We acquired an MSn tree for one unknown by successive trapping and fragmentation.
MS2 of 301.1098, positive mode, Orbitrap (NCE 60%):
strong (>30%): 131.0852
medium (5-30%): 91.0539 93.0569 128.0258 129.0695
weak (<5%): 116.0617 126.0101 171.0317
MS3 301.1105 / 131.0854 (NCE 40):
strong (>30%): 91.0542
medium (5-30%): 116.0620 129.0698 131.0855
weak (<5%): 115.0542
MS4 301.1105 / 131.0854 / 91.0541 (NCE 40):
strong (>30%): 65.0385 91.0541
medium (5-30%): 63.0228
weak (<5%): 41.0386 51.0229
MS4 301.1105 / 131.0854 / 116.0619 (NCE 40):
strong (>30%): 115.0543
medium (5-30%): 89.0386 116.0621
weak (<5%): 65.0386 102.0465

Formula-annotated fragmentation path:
C17H18ClN2O+, minus C7H7ClN2O gives C10H11+, minus C3H4 gives C7H7+
C17H18ClN2O+, minus C7H7ClN2O gives C10H11+, minus CH3 gives C9H8+
Ionization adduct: [M+H]+
Which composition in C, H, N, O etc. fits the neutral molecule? C17H17ClN2O
Which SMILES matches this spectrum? O=C(Nc1ccc(Cl)cc1)NC1CCCc2ccccc21
